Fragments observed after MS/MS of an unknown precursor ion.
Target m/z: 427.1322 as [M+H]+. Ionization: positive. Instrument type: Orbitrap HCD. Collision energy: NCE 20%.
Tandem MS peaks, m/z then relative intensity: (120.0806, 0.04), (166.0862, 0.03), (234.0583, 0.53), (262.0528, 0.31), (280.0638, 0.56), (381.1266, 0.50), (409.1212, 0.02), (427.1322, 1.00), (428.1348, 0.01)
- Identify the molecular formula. C22H22N2O5S
- Give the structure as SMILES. COc1cccc(-c2nc(CC(=O)NC(Cc3ccccc3)C(=O)O)cs2)c1OC
